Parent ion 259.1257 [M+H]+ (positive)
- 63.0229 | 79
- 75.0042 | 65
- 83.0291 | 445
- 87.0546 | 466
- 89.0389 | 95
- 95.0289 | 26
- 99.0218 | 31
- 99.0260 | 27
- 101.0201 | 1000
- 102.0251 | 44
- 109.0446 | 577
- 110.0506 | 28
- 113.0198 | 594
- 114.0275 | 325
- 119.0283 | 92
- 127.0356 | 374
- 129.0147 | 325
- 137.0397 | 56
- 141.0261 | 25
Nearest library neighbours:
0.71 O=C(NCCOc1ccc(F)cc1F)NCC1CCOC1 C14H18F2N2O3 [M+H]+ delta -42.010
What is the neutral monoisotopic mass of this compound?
258.1180
Formulas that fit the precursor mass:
C14H20ClFO (-1.0 ppm), C12H16F2N2O2 (+1.7 ppm), C9H17F3N2O3 (-2.7 ppm), C10H21F2O3P (-4.7 ppm), C14H23ClS (-9.6 ppm); 14 CHNOPSFCl formulas within 10 ppm
Determine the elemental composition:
C12H16F2N2O2
Annotate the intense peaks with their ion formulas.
113.0198 C6H3F2+, 109.0446 C7H6F+, 101.0201 C5H3F2+
Class-specific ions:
109.0446 = fluorobenzyl
Structure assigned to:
1-[2-(2,4-difluorophenoxy)ethyl]-3-(propan-2-yl)urea
Predicted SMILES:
CC(C)NC(=O)NCCOc1ccc(F)cc1F
Which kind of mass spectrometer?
Bruker timsTOF Pro 2
Energy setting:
60 eV
Collision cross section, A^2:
157.2
